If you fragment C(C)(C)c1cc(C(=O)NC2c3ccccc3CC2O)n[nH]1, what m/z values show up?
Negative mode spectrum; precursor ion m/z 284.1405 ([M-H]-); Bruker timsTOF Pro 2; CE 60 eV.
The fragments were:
#MZ  I
94.0290  48
102.0360  195
109.0772  1000
116.0514  96
118.0402  89
119.0494  387
121.0401  61
128.0474  305
128.0512  230
134.0715  772
140.0505  199
